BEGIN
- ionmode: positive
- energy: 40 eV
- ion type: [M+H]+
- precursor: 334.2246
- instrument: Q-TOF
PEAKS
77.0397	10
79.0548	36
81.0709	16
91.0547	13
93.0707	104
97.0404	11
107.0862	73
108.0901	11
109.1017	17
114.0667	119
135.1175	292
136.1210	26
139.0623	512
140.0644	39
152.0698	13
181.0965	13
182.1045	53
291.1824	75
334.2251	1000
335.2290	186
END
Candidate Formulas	C17H27N5O2 (+2.5 ppm), C16H32ClN3O2 (-2.9 ppm), C16H31NO6 (+6.6 ppm), C14H31N5O2S (-7.6 ppm); 13 CHNOPSFCl formulas within 10 ppm
Formula	C17H27N5O2
Precursor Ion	C17H28N5O2+
Fragments	139.0623 C5H7N4O+, 135.1175 C10H15+, 93.0707 C7H9+
Rdbe	7
Smiles	CN(Cc1nnc2n1CCNC2=O)C(=O)CCCC1CCCCC1
Name	4-cyclohexyl-N-methyl-N-({8-oxo-5H,6H,7H,8H-[1,2,4]triazolo[4,3-a]pyrazin-3-yl}methyl)butanamide
